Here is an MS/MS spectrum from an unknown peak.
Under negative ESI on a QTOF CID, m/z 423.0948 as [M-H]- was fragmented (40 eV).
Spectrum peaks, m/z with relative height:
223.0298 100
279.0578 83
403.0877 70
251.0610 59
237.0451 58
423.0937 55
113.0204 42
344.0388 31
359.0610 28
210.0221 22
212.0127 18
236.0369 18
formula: C18H18F2N4O4S
smiles: COc1cc(F)cc(F)c1C1CN(c2nc3cc(S(N)(=O)=O)ccc3[nH]2)CCO1
